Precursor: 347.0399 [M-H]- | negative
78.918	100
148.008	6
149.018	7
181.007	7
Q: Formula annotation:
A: C16H17BrN2O2
Q: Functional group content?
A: amide, alcohol, benzene ring, pyridine, aryl bromide
Q: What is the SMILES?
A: CCc1ccc(C(CO)NC(=O)c2ncccc2Br)cc1
Q: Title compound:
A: 3-bromo-N-[1-(4-ethylphenyl)-2-hydroxyethyl]pyridine-2-carboxamide
Q: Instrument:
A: Bruker timsTOF Pro 2
Q: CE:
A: 40 eV
Q: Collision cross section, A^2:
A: 178.5
